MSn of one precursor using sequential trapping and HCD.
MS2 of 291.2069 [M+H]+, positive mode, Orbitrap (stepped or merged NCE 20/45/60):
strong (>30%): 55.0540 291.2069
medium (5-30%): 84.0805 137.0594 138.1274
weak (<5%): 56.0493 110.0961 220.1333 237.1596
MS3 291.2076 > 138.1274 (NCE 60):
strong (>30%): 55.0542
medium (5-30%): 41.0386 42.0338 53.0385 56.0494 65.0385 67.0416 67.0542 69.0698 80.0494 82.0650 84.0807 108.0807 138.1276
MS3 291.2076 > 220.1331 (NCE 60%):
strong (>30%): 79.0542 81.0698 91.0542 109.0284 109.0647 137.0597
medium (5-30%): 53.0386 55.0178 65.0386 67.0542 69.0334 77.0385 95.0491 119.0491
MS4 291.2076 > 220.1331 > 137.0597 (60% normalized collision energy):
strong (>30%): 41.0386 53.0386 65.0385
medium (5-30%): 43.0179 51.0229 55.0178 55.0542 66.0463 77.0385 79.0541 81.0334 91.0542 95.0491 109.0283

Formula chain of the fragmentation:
C17H27N2O2+ -(C8H11NO2)-> C9H16N+
C17H27N2O2+ -(C4H9N)-> C13H18NO2+ -(C5H9N)-> C8H9O2+
formula: C17H26N2O2
smiles: CC(C)c1ccoc1C(=O)NC1CCN(CC2CC2)CC1
